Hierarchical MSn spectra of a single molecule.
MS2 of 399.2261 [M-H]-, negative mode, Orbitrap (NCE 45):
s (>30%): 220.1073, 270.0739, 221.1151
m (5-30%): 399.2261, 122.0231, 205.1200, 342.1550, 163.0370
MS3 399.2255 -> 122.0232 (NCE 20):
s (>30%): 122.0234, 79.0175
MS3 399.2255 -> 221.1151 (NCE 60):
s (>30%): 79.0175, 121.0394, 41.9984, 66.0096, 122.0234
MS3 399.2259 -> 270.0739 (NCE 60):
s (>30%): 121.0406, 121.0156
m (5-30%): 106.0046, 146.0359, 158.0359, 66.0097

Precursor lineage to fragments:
C19H27N8O2- -(C10H14N2O)-> C9H13N6O-
C19H27N8O2- -(C8H19N)-> C11H8N7O2-
{"formula": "C19H28N8O2", "smiles": "C(c1ccc(OCCN(C)C)nc1)n1c(=O)[nH]c2c(N)nc(NCCCC)nc21"}
